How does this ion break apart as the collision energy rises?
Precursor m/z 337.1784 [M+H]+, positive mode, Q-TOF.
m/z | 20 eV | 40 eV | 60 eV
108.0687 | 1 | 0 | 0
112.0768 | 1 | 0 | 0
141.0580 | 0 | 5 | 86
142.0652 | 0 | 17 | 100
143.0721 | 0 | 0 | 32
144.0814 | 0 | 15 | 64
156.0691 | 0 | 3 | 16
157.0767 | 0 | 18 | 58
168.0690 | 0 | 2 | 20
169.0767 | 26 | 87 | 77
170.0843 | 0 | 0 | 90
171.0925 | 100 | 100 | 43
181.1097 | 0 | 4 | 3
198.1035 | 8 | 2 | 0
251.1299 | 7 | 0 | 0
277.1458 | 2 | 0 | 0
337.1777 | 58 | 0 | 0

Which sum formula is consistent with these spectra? C18H20N6O
What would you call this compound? 5-{[(3S,4S)-3-methoxy-4-(1H-1,2,3-triazol-4-yl)pyrrolidin-1-yl]methyl}-2,2'-bipyridine
Translate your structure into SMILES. C1C(c2c[nH]nn2)C(OC)CN1Cc1ccc(-c2ccccn2)nc1
